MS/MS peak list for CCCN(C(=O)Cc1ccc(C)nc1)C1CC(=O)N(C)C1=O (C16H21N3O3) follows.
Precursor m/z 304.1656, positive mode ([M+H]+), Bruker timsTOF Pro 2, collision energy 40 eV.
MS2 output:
**Intense, over 30%** 106.0658 / 134.0610
**Moderate, 5 to 30%** 77.0388 / 79.0549 / 112.0402 / 129.0670 / 171.1137 / 193.1349
**Faint, up to 5%** 86.0962 / 87.0556 / 101.0718 / 112.0761 / 143.1183 / 151.0880
CCS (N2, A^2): 175.5
